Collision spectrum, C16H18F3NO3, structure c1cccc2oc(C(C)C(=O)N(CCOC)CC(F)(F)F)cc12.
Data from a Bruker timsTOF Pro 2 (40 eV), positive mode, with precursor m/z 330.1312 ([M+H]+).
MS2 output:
91.055 3
115.055 8 C9H7+
117.070 22 C9H9+
126.053 9 C4H7F3N+
145.065 100 C10H9O+
